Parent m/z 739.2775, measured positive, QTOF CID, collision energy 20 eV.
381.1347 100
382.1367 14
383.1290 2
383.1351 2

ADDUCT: [2M+Na]+
NEUTRAL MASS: 358.1448
FORMULA: C20H23ClN2O2
RDBE: 10
